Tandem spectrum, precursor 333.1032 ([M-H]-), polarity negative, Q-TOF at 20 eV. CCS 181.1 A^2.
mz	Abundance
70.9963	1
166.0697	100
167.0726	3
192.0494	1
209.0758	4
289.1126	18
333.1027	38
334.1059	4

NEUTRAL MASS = 334.1100
CANDIDATE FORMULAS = C15H18N4O3S (+1.5 ppm), C17H19ClF4 (-2.0 ppm), C17H19ClN2O3 (+6.2 ppm), C12H22N4O3S2 (-8.5 ppm); 77 CHNOPSFCl formulas within 10 ppm
FORMULA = C15H18N4O3S
FRAGMENTS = 289.1126 C14H17N4OS-, 209.0758 C10H13N2OS-, 166.0697 C9H12NS-
GROUPS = carboxylic acid, amide, pyrazole, thiazole
SMILES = c1cn(CC(=O)O)nc1NC(=O)Cc1csc(C2CCCC2)n1
